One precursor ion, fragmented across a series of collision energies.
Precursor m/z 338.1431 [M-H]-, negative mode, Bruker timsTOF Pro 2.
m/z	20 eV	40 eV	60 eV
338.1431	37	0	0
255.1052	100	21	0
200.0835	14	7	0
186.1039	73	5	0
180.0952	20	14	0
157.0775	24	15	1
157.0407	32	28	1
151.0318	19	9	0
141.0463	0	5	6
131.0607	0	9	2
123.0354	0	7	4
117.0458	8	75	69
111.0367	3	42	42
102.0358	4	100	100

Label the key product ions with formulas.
255.1052 C14H12FN4-, 200.0835 C11H10N3O-, 186.1039 C11H12N3-, 180.0952 C9H11FN3-, 157.0775 C10H9N2-, 157.0407 C9H5N2O-, 117.0458 C7H5N2-, 111.0367 C5H4FN2-
So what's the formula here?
C18H18FN5O
Structural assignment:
N#Cc1ccc(NCC(=O)N2CCN(c3ccc(F)cn3)CC2)cc1
